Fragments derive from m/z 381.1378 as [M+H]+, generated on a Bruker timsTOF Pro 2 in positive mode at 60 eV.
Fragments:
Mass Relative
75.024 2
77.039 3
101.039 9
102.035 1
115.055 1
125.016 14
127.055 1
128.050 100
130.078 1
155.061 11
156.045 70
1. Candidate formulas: C10H24ClF2N6O3P (+0.3 ppm), C22H21ClN2O2 (+3.6 ppm), C16H16N10S (+6.6 ppm), C14H28ClF2O5P (-6.8 ppm); 132 CHNOPSFCl formulas within 10 ppm
2. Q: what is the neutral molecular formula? C22H21ClN2O2
3. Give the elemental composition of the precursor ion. C22H22ClN2O2+
4. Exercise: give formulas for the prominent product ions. 156.045 C10H6NO+; 128.050 C9H6N+; 125.016 C7H6Cl+
5. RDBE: 13
6. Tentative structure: O=C(NCC1(c2ccccc2Cl)CCOCC1)c1cccc2cccnc12
